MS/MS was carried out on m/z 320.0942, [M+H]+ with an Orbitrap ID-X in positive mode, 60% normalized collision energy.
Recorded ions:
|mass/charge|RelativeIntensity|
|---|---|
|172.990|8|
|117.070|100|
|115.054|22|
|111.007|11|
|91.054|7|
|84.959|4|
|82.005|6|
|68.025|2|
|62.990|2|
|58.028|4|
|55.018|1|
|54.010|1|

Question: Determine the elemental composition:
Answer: C16H17NO4S
Question: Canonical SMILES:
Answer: CN(C(=O)c1ccc(S(C)(=O)=O)o1)C1CCc2ccccc21
